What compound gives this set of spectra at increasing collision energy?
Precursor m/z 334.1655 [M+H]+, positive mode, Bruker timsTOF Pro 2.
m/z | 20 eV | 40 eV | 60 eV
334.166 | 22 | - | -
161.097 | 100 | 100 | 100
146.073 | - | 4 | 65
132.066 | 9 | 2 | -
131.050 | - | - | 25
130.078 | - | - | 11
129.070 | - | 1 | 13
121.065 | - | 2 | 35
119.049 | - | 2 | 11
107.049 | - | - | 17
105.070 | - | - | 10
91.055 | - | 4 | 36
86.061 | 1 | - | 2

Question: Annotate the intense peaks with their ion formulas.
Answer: 161.097 C11H13O+; 146.073 C10H10O+; 131.050 C9H7O+; 130.078 C10H10+; 129.070 C10H9+; 121.065 C8H9O+; 119.049 C8H7O+; 107.049 C7H7O+
Question: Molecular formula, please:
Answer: C18H23NO5
Question: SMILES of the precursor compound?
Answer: COc1ccc2c(c1)CCCC2CC(=O)N1CCOC(C(=O)O)C1
